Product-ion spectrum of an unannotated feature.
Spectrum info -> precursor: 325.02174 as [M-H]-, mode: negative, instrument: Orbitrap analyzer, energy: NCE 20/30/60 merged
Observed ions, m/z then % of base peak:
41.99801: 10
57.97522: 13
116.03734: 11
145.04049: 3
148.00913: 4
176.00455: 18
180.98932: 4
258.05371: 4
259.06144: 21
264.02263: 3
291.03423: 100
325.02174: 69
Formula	C15H10N4OS2
Groups	thioether, benzene ring, pyrimidine
Smiles	O=c1nc(SCc2cccc3nsnc23)[nH]c2ccccc12
